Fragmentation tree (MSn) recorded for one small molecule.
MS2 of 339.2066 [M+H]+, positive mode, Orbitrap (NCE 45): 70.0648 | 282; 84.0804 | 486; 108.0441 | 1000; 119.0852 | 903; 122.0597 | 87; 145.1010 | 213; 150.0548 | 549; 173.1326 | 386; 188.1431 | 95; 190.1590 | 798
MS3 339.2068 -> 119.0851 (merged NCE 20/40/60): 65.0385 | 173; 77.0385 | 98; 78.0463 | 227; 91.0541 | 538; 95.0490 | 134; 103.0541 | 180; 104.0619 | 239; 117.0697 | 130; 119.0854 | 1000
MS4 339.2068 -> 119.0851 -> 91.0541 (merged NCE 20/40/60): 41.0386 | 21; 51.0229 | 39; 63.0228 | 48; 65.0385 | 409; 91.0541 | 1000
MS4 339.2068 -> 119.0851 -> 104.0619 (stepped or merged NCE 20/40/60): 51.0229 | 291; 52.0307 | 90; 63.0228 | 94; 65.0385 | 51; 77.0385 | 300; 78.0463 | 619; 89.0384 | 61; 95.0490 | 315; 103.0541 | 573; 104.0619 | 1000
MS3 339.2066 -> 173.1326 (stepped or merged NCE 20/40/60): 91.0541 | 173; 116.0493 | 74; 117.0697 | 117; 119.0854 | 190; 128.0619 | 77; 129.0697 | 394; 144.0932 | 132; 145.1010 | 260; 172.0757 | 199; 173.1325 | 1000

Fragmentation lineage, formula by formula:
C21H27N2O2+ -(C12H16N2O2)-> C9H11+ -(C2H4)-> C7H7+
C21H27N2O2+ -(C12H16N2O2)-> C9H11+ -(CH3)-> C8H8+
C21H27N2O2+ -(C8H10N2O2)-> C13H17+
Formula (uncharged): C21H26N2O2. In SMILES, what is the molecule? CCc1ccc(C2CCCN(C(=O)CCc3ccc(=O)[nH]c3)C2)cc1.
